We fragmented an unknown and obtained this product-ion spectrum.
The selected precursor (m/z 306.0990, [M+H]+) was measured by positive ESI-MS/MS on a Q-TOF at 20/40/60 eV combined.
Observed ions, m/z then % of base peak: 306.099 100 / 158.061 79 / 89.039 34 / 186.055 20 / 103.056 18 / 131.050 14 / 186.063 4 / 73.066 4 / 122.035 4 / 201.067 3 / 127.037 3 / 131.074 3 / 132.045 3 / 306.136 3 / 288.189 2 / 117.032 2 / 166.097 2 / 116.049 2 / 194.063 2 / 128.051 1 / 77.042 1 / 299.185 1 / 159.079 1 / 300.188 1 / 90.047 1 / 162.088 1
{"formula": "C16H11N5O2", "groups": "benzene ring, pyridine, pyrimidine", "smiles": "Cn1c(-c2nc(-c3ccncn3)no2)cc2ccccc2c1=O", "name": "2-methyl-3-[3-(pyrimidin-4-yl)-1,2,4-oxadiazol-5-yl]-1,2-dihydroisoquinolin-1-one"}
